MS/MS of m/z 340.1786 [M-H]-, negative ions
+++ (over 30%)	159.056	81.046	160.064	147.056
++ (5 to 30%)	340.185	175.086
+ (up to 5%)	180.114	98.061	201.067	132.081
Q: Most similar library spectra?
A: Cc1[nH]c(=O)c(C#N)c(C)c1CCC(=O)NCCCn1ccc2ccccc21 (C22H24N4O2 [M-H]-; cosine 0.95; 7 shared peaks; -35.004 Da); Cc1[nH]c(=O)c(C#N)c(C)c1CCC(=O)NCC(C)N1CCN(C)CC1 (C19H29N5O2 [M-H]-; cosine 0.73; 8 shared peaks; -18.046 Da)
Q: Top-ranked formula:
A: C18H23N5O2
Q: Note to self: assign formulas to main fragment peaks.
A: 180.114 C9H14N3O-; 175.086 C10H11N2O-; 159.056 C9H7N2O-; 147.056 C8H7N2O-; 81.046 C4H5N2-
Q: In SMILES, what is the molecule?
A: c1(CCC(=O)NCCCn2ccnc2C)c(C)[nH]c(=O)c(C#N)c1C
Q: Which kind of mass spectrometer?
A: Bruker timsTOF Pro 2
Q: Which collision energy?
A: 40 eV
Q: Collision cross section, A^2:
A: 179.8
